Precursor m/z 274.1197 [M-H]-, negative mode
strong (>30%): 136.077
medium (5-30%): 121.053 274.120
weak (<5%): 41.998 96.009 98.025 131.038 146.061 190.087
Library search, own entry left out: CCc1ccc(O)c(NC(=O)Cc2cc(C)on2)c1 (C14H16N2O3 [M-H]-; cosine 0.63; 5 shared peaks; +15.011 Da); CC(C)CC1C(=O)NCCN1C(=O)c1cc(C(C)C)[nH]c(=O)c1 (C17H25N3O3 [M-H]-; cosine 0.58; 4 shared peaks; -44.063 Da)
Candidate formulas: C14H17N3O3 (-0.1 ppm), C12H19F2N3S (+0.7 ppm), C9H18ClN7O (+3.1 ppm), C9H20F3N3OS (-3.4 ppm); 10 CHNOPSFCl formulas within 5 ppm
Molecular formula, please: C14H17N3O3
Label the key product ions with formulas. 190.087 C11H12NO2-, 136.077 C8H10NO-, 121.053 C7H7NO-
Which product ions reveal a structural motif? 41.998 = cyanate
2D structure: CCc1ccc(O)c(NC(=O)CCc2nc(C)no2)c1
Which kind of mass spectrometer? Orbitrap ID-X, MSn scans merged into one pseudo-MS2
Collision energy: merged NCE 20/30/40/60
